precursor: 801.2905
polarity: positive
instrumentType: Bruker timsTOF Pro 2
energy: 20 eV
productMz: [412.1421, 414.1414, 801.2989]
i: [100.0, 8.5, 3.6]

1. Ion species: [2M+Na]+
2. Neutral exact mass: 389.1522
3. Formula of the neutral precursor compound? C18H23N5O3S
4. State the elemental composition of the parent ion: C36H46N10NaO6S2+
